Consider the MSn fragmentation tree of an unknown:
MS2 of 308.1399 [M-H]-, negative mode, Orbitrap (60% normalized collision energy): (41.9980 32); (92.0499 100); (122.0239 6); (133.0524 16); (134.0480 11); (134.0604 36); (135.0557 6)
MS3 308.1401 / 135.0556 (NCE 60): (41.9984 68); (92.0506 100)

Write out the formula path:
C18H18N3O2-, minus C11H11NO gives C7H7N2O-
Empirical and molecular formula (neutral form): C18H19N3O2. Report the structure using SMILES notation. CC(=O)Nc1ccc(C(=O)NCc2ccc(C3CC3)nc2)cc1.
